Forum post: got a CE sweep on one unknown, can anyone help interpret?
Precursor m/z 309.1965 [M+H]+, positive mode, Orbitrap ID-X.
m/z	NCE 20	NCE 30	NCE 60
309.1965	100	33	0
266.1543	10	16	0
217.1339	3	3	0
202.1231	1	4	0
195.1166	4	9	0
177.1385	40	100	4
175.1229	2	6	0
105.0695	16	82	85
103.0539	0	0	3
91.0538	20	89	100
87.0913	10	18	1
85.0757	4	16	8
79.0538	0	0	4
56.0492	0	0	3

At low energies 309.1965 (C20H25N2O+) dominates the spectrum; 91.0538 (C7H7+) does so at high energies.
FRAGMENTS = 266.1543 C18H20NO+, 177.1385 C11H17N2+, 105.0695 C8H9+, 91.0538 C7H7+, 87.0913 C4H11N2+, 85.0757 C4H9N2+
FORMULA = C20H24N2O
SMILES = c1ccccc1C(C)C(=O)N1CCN(Cc2ccccc2)CC1
